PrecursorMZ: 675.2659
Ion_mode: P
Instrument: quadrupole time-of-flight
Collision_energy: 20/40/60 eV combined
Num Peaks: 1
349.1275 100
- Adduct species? [2M+Na]+
- Elemental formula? C17H18N4O3
